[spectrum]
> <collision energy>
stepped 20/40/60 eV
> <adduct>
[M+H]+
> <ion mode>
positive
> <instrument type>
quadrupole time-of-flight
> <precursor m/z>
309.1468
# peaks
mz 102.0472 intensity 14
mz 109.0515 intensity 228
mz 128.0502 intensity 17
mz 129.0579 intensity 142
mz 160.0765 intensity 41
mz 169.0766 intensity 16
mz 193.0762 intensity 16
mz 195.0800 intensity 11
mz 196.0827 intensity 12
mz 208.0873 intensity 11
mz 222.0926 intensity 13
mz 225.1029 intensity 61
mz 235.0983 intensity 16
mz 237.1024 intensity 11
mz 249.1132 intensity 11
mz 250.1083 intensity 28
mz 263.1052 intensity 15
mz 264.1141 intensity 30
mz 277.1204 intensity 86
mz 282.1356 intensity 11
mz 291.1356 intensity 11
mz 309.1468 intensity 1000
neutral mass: 308.1386
precursor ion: C16H17N6O+
formula: C16H16N6O
rdbe: 12
smiles: Cc1cc(Nc2ccc3c(ccn3CCO)c2)n2ncnc2n1
name: 2-[5-({5-methyl-[1,2,4]triazolo[1,5-a]pyrimidin-7-yl}amino)-1H-indol-1-yl]ethan-1-ol
